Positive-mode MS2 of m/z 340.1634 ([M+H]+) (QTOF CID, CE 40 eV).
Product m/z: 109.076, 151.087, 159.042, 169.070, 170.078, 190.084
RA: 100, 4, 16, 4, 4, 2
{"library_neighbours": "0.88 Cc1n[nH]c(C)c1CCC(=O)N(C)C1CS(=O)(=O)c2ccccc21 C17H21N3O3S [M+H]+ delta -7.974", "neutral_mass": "339.1558", "formula": "C17H20F3N3O", "fragments": "169.070 C9H9F2N+, 159.042 C8H6F3+, 109.076 C6H9N2+", "name": "3-(3,5-dimethyl-1H-pyrazol-4-yl)-N-methyl-N-{[4-(trifluoromethyl)phenyl]methyl}propanamide", "smiles": "Cc1n[nH]c(C)c1CCC(=O)N(C)Cc1ccc(C(F)(F)F)cc1"}
